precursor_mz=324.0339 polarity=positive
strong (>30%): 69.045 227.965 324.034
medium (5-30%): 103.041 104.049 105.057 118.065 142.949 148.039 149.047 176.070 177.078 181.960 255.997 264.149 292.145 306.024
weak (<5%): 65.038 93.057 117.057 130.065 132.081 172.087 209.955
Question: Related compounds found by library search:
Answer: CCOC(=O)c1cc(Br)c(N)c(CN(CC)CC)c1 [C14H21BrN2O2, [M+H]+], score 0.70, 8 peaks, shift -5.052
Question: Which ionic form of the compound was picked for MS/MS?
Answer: [M+H]+
Question: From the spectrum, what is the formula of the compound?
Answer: C13H14BrN3O2
Question: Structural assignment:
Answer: O=C(O)c1cc(Br)cc(NCCCn2ccnc2)c1
Question: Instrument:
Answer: Orbitrap ID-X, MSn scans merged into one pseudo-MS2
Question: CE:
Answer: merged NCE 20/30/40/60
